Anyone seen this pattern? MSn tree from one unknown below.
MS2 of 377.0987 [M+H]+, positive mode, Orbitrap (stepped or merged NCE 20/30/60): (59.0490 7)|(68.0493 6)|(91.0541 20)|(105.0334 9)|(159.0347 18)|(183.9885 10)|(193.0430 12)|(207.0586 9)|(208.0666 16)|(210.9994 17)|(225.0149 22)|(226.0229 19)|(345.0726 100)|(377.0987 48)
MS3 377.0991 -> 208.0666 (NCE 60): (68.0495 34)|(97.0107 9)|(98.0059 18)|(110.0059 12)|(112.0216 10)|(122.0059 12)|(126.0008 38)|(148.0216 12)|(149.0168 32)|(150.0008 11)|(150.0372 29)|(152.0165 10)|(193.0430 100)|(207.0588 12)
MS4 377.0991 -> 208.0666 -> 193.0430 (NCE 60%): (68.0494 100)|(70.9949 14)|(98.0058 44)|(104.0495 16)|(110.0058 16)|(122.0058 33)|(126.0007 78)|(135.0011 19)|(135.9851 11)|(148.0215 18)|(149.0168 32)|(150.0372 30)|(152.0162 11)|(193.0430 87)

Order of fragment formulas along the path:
C18H21N2O3S2+ -(C8H9O2S)-> C10H12N2OS+ -(CH3)-> C9H9N2OS+
1. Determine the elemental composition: C18H20N2O3S2
2. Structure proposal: COCCn1c(SCC(=O)c2ccccc2)nc2c(c1=O)SC(C)C2
